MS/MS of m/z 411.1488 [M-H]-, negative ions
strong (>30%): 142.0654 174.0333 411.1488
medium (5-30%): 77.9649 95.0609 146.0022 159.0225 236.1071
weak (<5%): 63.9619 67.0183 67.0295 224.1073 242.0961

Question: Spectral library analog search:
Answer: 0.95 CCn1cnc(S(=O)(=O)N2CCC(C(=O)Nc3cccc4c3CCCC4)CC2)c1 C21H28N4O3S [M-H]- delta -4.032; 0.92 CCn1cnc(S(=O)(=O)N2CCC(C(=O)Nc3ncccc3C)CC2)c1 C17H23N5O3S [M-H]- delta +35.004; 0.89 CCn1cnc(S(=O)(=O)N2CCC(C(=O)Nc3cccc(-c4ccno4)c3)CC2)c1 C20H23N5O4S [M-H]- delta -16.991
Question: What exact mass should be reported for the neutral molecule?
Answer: 412.1569
Question: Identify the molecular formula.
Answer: C21H24N4O3S
Question: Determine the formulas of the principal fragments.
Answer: 95.0609 C5H7N2-, 77.9649 NO2S-, 63.9619 O2S-
Question: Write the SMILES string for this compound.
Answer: CCn1cnc(S(=O)(=O)N2CCC(C(=O)Nc3cccc4ccccc34)CC2)c1
Question: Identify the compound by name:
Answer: 1-[(1-ETHYL-1H-IMIDAZOL-4-YL)SULFONYL]-N-(NAPHTHALEN-1-YL)PIPERIDINE-4-CARBOXAMIDE
Question: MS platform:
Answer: Orbitrap ID-X
Question: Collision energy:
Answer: NCE 20/45/60 merged
